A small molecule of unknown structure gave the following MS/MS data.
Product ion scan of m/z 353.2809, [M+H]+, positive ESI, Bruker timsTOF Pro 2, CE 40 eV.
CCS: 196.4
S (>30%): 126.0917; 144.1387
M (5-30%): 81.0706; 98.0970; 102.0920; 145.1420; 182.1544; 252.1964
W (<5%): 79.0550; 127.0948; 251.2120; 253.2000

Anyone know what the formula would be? C20H36N2O3
Structural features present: amide, piperidine
What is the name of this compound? N-{4-[3-(ethoxymethyl)piperidine-1-carbonyl]cyclohexyl}-2,2-dimethylpropanamide
SMILES: CCOCC1CCCN(C(=O)C2CCC(NC(=O)C(C)(C)C)CC2)C1
